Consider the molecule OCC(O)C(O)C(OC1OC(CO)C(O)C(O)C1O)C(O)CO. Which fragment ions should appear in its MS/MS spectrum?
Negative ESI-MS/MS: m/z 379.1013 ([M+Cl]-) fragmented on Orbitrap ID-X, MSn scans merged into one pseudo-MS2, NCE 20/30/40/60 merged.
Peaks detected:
w (0-5%):
85.0292 [C4H5O2-] 95.0135 [C5H3O2-] 131.0348 [C5H7O4-] 149.0455 [C5H9O5-]
m (5-30%):
55.0187 [C3H3O-] 71.0136 [C3H3O2-] 101.0242 [C4H5O3-] 113.0243 [C5H5O3-] 119.0348 [C4H7O4-] 143.0348 [C6H7O4-] 161.0453 [C6H9O5-] 179.0557 [C6H11O6-] 379.0997
s (30-100%):
59.0135 [C2H3O2-] 89.0242 [C3H5O3-] 343.1228 [C12H23O11-]
